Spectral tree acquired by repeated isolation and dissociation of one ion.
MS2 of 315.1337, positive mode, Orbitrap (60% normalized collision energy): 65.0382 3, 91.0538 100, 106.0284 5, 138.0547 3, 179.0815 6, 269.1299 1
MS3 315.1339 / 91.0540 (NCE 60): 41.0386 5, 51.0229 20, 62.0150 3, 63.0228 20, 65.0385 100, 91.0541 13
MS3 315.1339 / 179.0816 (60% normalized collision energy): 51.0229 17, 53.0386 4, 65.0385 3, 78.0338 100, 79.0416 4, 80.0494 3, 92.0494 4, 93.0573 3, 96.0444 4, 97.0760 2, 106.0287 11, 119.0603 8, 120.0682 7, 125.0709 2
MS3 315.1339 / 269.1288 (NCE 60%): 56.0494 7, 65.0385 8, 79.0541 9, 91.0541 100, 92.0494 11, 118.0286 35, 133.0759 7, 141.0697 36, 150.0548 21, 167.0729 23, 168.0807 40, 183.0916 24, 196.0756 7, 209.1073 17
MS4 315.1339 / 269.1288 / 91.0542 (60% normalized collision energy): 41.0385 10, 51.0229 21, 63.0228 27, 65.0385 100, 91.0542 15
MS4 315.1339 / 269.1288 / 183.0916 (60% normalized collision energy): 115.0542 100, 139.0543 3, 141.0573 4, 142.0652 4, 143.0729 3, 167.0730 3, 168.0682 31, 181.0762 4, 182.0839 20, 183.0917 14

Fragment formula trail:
C17H19N2O4+, minus C10H12N2O4 gives C7H7+
C17H19N2O4+, minus C8H8O2 gives C9H11N2O2+
C17H19N2O4+, minus CH2O2 gives C16H17N2O2+, minus C9H10N2O2 gives C7H7+
Ion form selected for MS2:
[M+H]+
Formula:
C17H18N2O4
Annotation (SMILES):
COC(=O)C(=Cc1cnc(C)n1Cc1ccccc1)CC(=O)O
